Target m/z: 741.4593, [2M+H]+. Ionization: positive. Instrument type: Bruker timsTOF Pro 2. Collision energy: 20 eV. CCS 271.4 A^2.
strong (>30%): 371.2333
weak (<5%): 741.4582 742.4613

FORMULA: C22H30N2O3
